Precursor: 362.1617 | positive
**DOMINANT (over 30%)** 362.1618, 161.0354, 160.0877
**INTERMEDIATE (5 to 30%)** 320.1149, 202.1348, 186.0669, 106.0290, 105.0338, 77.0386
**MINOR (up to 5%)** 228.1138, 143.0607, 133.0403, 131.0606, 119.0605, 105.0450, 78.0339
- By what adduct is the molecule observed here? [M+H]+
- Suggest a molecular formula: C20H19N5O2
- Top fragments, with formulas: 202.1348 C12H16N3+, 186.0669 C10H8N3O+, 161.0354 C8H5N2O2+, 160.0877 C9H10N3+, 105.0338 C7H5O+
- Write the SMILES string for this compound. CCCn1ccnc1-c1cccc(NC(=O)c2cc(-c3ccco3)[nH]n2)c1
- Which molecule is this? 5-(furan-2-yl)-N-[3-(1-propyl-1H-imidazol-2-yl)phenyl]-1H-pyrazole-3-carboxamide
- Instrument: Bruker timsTOF Pro 2
- Energy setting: stepped 20/40/60 eV
- CCS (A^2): 194.0
